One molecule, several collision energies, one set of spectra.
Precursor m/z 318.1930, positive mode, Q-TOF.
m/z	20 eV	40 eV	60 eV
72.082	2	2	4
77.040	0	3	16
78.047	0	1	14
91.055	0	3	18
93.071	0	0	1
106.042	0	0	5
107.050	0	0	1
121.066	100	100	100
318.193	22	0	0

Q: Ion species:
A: [M+H]+
Q: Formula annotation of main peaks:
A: 121.066 C8H9O+, 91.055 C7H7+, 78.047 C6H6+, 77.040 C6H5+
Q: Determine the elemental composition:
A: C16H23N5O2
Q: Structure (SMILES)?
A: COc1ccc(CNC(=O)Nc2ccn(CCN(C)C)n2)cc1
Q: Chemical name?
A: 3-{1-[2-(dimethylamino)ethyl]-1H-pyrazol-3-yl}-1-[(4-methoxyphenyl)methyl]urea
